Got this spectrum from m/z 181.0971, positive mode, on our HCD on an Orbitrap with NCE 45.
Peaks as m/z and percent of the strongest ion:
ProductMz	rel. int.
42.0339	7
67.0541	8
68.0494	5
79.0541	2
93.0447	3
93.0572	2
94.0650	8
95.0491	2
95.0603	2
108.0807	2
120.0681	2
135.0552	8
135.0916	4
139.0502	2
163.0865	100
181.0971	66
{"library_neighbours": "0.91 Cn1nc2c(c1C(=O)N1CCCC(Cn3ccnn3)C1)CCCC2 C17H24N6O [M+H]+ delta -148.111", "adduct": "[M+H]+", "formula": "C9H12N2O2", "precursor_ion": "C9H13N2O2+", "neutral_losses": "H2O (water) to 163.0865; CH2O2 (formic acid (or H2O + CO)) to 135.0916", "smiles": "Cn1nc(C(=O)O)c2c1CCCC2", "name": "1-METHYL-4,5,6,7-TETRAHYDRO-1H-INDAZOLE-3-CARBOXYLIC ACID"}
